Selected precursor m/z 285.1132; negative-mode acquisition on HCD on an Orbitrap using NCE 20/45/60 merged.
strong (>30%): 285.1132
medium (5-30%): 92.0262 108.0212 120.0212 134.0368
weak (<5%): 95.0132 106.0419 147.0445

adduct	[M-H]-
formula	C17H18O4
smiles	COc1cccc(OC)c1CCC(=O)c1ccc(O)cc1
name	Cochinchinenin A
